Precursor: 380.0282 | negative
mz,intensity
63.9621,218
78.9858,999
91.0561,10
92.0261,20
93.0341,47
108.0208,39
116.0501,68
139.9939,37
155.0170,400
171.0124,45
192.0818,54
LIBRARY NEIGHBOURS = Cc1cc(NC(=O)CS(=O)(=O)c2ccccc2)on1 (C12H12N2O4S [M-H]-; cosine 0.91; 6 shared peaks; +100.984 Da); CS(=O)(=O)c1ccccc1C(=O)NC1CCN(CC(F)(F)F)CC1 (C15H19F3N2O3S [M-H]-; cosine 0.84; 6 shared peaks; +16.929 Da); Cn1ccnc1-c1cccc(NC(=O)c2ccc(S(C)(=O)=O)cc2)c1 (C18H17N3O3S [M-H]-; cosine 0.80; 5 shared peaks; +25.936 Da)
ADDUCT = [M-H]-
CANDIDATE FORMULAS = C10H13Cl2N7O5 (-0.1 ppm), C16H15NO6S2 (+3.7 ppm), C9H10ClF2N9O2S (+5.3 ppm); 175 CHNOPSFCl formulas within 10 ppm
FORMULA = C16H15NO6S2
FRAGMENTS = 155.0170 C7H7O2S-; 78.9858 CH3O2S-; 63.9621 O2S-
GROUPS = carboxylic acid; sulfone; aniline nitrogen; sulfonamide; benzene ring
SMILES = CS(=O)(=O)c1ccccc1S(=O)(=O)N1c2ccccc2CC1C(=O)O
INSTRUMENT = Bruker timsTOF Pro 2
COLLISION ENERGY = 60 eV
CCS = 256.6
